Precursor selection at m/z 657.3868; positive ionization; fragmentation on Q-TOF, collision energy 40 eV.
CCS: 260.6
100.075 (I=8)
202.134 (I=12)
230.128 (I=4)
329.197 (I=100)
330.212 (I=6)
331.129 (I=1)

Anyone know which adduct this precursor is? [2M+H]+. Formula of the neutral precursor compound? C18H24N4O2. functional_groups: amide; methoxy; secondary amine; benzene ring; pyrrolidine; pyrazole. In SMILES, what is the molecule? COC1CNC(C(=O)Nc2cnn(-c3cc(C)ccc3C)c2C)C1. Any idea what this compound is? (2R,4R)-N-[1-(2,5-dimethylphenyl)-5-methyl-1H-pyrazol-4-yl]-4-methoxypyrrolidine-2-carboxamide.
